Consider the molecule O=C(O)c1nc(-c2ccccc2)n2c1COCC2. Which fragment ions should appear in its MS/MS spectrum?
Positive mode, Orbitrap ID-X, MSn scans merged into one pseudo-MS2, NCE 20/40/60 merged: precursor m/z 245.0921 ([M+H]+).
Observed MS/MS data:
strong (>30%): 245.0919 104.0494 116.0494 171.0553
medium (5-30%): 128.0494 155.0602 89.0385 51.0229 77.0385 95.0491 63.0229 115.0542
